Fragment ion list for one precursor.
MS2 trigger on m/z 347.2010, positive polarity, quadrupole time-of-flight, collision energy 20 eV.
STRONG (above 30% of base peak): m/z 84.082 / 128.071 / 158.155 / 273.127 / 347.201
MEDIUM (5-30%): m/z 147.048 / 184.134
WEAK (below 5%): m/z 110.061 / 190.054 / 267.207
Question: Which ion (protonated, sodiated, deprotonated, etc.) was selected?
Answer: [M+H]+
Question: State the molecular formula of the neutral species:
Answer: C16H30N2O4S
Question: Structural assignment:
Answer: CC(C)COC1CCN(C(=O)NCC2(CS(C)(=O)=O)CC2)CC1
